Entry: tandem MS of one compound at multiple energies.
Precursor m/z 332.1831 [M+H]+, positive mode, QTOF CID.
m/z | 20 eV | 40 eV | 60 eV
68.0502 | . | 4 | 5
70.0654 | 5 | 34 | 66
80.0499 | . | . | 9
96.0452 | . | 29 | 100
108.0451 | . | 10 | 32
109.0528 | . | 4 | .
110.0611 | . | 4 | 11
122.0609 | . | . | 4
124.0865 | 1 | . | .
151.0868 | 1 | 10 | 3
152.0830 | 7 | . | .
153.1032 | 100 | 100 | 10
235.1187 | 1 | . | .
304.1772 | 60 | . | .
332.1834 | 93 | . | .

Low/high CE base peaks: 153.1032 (C8H13N2O+) / 96.0452 (C5H6NO+).
FRAGMENTS	153.1032 C8H13N2O+; 110.0611 C6H8NO+; 108.0451 C6H6NO+; 96.0452 C5H6NO+; 70.0654 C4H8N+
FORMULA	C15H21N7O2
SMILES	CN(C)Cc1cc(OC2CCN(C(=O)Cn3cnnn3)C2)ccn1
NAME	1-[3-({2-[(dimethylamino)methyl]pyridin-4-yl}oxy)pyrrolidin-1-yl]-2-(1H-1,2,3,4-tetrazol-1-yl)ethan-1-one
